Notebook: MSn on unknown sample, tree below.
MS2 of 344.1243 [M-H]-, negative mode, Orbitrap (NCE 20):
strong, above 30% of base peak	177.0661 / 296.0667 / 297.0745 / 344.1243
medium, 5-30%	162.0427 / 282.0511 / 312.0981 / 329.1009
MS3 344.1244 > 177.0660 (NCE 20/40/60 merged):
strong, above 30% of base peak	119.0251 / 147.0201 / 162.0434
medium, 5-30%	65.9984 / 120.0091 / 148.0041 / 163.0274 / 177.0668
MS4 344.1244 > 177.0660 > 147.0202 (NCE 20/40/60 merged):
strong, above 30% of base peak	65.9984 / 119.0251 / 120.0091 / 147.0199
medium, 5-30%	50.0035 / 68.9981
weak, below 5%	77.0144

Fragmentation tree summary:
C17H18N3O5- -(C8H9NO3)-> C9H9N2O2- -(C2H6)-> C7H3N2O2-
Q: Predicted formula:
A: C17H19N3O5
Q: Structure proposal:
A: O(C)c1cc(C=NNC(=O)c2ccc(=O)n(C)c2)c(OC)cc1OC
